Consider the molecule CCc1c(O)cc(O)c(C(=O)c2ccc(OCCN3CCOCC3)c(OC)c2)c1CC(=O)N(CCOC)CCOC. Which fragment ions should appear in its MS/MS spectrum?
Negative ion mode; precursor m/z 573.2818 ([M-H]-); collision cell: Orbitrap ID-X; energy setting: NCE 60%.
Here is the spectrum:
data <- data.frame(Mz = c(311.0548, 283.0606, 267.0651, 336.1438, 278.1385, 123.0447, 175.0396, 93.0341, 304.1188, 284.0681, 177.0549, 176.0838, 297.0768, 203.0345, 108.0212, 135.0447),
  abundance = c(100, 78, 59, 53, 49, 48, 47, 43, 40, 34, 34, 34, 33, 33, 31, 29))
